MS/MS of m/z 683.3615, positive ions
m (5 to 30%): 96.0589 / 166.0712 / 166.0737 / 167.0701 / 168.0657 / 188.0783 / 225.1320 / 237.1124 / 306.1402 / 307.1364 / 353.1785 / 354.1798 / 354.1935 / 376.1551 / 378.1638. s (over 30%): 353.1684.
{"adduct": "[2M+Na]+", "neutral_mass": "330.1856", "formula": "C18H23FN4O", "smiles": "CC(Cc1ccccc1F)NC1CCCN(c2ccn(C)n2)C1=O", "instrument": "Bruker timsTOF Pro 2", "collision_energy": "20/40/60 eV combined", "ccs": "251.2"}
